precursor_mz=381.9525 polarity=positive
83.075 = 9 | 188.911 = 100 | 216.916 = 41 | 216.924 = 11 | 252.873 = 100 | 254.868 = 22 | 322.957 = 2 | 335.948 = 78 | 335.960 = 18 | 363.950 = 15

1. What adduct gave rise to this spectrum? [M+H]+
2. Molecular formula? C12H13BrClNO4S
3. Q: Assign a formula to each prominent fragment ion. 335.948 C11H12BrClNO2S+; 252.873 C6H3BrClO2S+; 188.911 C6H3BrCl+
4. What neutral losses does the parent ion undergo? CH2O2 (formic acid (or H2O + CO)) to 335.948
5. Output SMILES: O=C(O)C1CCCN(S(=O)(=O)c2cc(Cl)ccc2Br)C1
6. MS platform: Bruker timsTOF Pro 2
7. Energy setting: stepped 20/40/60 eV
8. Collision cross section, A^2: 165.4
